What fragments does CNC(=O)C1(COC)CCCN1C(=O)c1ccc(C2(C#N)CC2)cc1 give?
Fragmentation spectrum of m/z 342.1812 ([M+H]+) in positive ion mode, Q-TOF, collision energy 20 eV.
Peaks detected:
abundant (> 30 %)	283.145 [C17H19N2O2+]
less abundant (5–30 %)	170.061 [C11H8NO+], 310.155 [C18H20N3O2+], 311.144
CCS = 188.6
